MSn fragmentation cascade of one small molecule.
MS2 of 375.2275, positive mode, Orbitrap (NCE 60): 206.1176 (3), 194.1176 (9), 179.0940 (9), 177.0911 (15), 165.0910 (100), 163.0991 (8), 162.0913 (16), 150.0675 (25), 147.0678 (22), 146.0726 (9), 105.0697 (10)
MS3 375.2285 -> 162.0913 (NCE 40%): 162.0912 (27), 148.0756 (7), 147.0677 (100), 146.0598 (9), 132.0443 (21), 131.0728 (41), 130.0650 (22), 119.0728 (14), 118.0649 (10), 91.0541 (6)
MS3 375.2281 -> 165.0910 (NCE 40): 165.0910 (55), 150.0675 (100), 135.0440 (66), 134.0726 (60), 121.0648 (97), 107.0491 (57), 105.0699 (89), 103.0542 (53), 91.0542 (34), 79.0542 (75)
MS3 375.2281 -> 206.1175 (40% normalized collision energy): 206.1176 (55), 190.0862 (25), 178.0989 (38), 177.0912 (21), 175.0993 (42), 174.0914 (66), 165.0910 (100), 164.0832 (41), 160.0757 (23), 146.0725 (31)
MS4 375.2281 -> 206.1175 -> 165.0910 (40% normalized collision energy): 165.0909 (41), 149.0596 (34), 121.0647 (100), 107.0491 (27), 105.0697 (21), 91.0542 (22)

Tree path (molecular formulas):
C21H31N2O4+ -(C11H19NO3)-> C10H12NO+
C21H31N2O4+ -(C11H18N2O2)-> C10H13O2+
{"adduct": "[M+H]+", "formula": "C21H30N2O4", "smiles": "COc1cc(CCN)c(Cc2cc(OC)c(OC)cc2CCN)cc1OC"}
